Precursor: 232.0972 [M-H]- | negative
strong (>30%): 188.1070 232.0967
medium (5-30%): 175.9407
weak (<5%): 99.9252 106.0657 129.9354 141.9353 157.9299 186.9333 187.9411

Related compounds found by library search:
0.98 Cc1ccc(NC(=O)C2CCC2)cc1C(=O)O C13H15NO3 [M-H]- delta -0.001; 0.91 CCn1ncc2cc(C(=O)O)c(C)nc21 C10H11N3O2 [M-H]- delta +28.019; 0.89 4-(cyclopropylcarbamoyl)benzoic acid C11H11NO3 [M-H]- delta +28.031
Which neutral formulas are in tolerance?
C7H16N5O2P (+1.4 ppm), C8H15F4NO2 (+2.5 ppm), C13H15NO3 (-3.1 ppm), C6H12FN7O2 (+3.5 ppm); 6 CHNOPSFCl formulas within 5 ppm
Determine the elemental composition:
C13H15NO3
Precursor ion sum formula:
C13H14NO3-
Losses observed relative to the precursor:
CO2 (carbon dioxide) to 188.1070
Which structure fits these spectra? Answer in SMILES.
Cc1ccc(C(=O)O)cc1NC(=O)C1CCC1
Compound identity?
3-[(cyclobutylcarbonyl)amino]-4-methylbenzoic acid
Which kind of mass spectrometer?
Orbitrap ID-X
Collision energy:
NCE 20%
